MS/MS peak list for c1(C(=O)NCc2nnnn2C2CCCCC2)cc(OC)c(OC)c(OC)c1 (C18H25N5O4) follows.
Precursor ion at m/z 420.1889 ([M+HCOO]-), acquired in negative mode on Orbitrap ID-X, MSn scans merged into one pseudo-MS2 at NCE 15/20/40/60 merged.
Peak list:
41.0144 15
42.0096 48
44.9977 6
121.0773 3
123.0928 93
210.0771 6 C10H12NO4-
233.0567 2
292.1050 20 C12H14N5O4-
374.1829 100 C18H24N5O4-
